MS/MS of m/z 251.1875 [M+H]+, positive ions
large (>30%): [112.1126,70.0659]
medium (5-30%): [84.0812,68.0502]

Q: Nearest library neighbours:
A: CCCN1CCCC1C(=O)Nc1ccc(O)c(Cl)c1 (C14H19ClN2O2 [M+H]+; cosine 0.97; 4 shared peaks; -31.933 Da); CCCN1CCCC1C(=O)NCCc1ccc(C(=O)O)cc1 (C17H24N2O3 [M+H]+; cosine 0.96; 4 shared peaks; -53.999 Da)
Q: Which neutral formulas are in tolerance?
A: C11H27N2O2P (-3.2 ppm), C13H22N4O (+3.4 ppm), C12H26O5 (+8.8 ppm); 5 CHNOPSFCl formulas within 10 ppm
Q: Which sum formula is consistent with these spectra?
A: C13H22N4O
Q: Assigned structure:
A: CCCN1CCCC1C(=O)Nc1cc(C)nn1C
Q: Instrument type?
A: Bruker timsTOF Pro 2
Q: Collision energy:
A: 60 eV
